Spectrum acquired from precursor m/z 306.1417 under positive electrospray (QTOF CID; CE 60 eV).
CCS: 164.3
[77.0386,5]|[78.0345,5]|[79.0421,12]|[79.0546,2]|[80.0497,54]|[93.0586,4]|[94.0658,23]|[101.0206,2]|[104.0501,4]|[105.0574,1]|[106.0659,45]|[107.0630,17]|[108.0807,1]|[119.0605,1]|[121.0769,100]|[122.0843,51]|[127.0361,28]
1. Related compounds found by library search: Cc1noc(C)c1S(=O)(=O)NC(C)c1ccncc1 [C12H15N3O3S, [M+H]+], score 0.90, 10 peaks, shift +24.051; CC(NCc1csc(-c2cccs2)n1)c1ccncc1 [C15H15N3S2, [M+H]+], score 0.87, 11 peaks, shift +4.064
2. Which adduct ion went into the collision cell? [M+H]+
3. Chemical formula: C16H17F2N3O
4. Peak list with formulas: 127.0361 C7H5F2+; 122.0843 C7H10N2+; 80.0497 C5H6N+; 79.0421 C5H5N+; 77.0386 C6H5+
5. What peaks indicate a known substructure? 77.0386 = phenyl
6. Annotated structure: CC(NCC(=O)NCc1cc(F)cc(F)c1)c1ccncc1
7. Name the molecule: N-[(3,5-difluorophenyl)methyl]-2-{[1-(pyridin-4-yl)ethyl]amino}acetamide
